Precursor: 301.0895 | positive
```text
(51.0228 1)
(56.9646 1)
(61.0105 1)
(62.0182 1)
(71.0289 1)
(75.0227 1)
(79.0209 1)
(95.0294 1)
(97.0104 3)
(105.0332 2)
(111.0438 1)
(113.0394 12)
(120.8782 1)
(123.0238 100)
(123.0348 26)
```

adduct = [M+H]+
neutral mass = 300.0823
formula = C15H10F2N4O
fragments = 123.0238 C7H4FO+
rdbe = 12
smiles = Nc1nc(-c2ccc(F)cc2)nn1C(=O)c1ccc(F)cc1
instrument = Orbitrap ID-X
collision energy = NCE 60%
